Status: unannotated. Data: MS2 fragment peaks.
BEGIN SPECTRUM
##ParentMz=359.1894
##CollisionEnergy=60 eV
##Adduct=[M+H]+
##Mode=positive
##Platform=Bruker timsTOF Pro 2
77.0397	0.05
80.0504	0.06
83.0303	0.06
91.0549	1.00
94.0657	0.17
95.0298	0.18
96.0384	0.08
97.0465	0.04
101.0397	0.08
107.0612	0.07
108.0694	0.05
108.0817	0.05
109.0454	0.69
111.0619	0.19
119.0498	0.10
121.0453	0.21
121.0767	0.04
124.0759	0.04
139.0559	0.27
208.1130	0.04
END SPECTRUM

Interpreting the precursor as [M+H]+ gives M = 359.1894 - 1.0073, i.e. 358.1821 Da.
With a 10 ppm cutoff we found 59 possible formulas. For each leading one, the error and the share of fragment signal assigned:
C17H28FN2O3P -0.1 ppm, 100%
C16H24F2N4O3 +1.3 ppm, 100%
C19H23FN4O2 +4.5 ppm, 100%
The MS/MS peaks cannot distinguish C16H24F2N4O3 from C19H23FN4O2. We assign C16H24F2N4O3 (+1.3 ppm error, RDBE 6).
Given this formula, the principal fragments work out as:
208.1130 C12H15FNO+, loss of C4H10FN3O2
139.0559 C8H8FO+, loss of C8H17FN4O2
109.0454 C7H6F+, loss of C9H19FN4O3
101.0397 C5H6FO+, loss of C11H19FN4O2
95.0298 C3H5F2O+, loss of C13H20N4O2
Correct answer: COC1CN(C(=O)C(F)(F)C2(O)CCCCC2)CC1c1cn(C)nn1 with formula C16H24F2N4O3
